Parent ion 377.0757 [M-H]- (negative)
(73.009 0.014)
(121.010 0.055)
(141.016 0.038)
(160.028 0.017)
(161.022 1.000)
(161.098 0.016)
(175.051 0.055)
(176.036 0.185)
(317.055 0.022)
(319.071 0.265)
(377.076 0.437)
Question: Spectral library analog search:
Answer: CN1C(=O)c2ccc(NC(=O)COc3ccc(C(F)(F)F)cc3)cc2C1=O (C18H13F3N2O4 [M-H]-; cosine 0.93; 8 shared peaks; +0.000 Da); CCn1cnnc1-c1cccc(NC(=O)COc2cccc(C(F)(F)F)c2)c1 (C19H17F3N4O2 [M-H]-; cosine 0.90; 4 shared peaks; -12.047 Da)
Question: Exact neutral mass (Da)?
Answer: 378.0827
Question: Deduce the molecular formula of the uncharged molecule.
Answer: C18H13F3N2O4
Question: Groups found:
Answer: amide, imide, benzene ring, trifluoromethyl
Question: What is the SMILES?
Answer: CN1C(=O)c2ccc(NC(=O)COc3cccc(C(F)(F)F)c3)cc2C1=O
Question: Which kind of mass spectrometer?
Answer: Bruker timsTOF Pro 2
Question: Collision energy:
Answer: stepped 20/40/60 eV
Question: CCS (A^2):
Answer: 187.7
